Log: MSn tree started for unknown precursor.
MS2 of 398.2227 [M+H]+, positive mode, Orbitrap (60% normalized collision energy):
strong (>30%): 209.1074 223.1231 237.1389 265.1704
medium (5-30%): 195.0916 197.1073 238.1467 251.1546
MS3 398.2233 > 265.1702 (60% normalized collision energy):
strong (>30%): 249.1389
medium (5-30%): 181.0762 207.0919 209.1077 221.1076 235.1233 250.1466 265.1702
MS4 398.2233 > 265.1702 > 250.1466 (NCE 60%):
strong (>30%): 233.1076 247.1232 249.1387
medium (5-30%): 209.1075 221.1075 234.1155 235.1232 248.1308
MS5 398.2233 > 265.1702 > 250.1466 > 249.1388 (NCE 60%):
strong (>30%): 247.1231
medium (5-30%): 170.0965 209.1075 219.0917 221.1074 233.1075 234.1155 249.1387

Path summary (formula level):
C26H28N3O+ -(C8H7NO)-> C18H21N2+ -(CH3)-> C17H18N2+ -(H)-> C17H17N2+
Anyone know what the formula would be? C26H27N3O
Write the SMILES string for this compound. CC1(C)CCN(CCOc2ccc3[nH]ccc3c2)c2ccc(-c3cccnc3)cc21
Library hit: STAT5-IN-2
